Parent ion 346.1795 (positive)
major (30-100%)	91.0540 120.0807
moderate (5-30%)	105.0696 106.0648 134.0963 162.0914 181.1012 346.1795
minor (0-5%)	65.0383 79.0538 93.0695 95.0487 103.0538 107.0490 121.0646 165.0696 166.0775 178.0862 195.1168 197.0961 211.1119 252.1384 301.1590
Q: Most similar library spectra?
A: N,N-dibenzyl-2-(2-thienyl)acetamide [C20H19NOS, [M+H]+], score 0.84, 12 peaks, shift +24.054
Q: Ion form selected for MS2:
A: [M+H]+
Q: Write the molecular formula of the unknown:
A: C23H23NO2
Q: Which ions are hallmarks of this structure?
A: 91.0540 = benzyl/tropylium
Q: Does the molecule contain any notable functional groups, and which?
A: amide, benzene ring
Q: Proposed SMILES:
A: CC(Oc1ccccc1)C(=O)N(Cc1ccccc1)Cc1ccccc1
Q: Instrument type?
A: Orbitrap ID-X
Q: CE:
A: merged NCE 20/30/60
